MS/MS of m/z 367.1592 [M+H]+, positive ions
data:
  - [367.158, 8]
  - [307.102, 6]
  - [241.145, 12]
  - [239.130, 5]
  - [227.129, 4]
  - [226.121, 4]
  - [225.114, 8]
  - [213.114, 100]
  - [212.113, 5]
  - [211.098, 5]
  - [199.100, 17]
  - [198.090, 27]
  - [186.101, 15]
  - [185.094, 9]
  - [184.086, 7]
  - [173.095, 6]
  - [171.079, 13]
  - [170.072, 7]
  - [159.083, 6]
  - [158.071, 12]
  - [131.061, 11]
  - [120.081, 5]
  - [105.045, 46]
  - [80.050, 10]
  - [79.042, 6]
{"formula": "C20H22N4OS", "fragments": "241.145 C14H17N4+; 225.114 C13H13N4+; 213.114 C12H13N4+; 186.101 C11H12N3+; 158.071 C9H8N3+; 131.061 C8H7N2+; 105.045 C6H5N2+; 80.050 C5H6N+", "smiles": "CCc1cc(N2CC(C)OC(c3ccsc3)C2)nc(-c2ccncc2)n1", "instrument": "Bruker timsTOF Pro 2", "collision_energy": "60 eV", "ccs": "201.7"}
